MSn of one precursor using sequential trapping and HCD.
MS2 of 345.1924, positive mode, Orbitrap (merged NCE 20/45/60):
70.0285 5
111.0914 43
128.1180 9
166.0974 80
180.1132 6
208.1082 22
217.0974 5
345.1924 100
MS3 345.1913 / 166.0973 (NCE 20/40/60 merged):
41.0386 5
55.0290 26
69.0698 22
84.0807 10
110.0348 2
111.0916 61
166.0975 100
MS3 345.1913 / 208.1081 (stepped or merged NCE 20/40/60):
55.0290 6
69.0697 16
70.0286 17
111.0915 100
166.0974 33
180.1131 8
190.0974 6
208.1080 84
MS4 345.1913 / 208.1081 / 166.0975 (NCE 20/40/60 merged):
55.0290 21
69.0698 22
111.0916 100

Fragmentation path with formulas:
C18H25N4O3+, minus C10H13NO2 gives C8H12N3O+
C18H25N4O3+, minus C8H11NO gives C10H14N3O2+, minus C2H2O gives C8H12N3O+
1. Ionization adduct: [M+H]+
2. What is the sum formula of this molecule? C18H24N4O3
3. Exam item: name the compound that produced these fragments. N-(4-ethoxyphenyl)-6-oxo-2-(1-piperidinyl)-3,4,5,6-tetrahydro-4-pyrimidinecarboxamide
4. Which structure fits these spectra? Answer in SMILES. CCOc1ccc(NC(=O)C2CC(=O)NC(N3CCCCC3)=N2)cc1
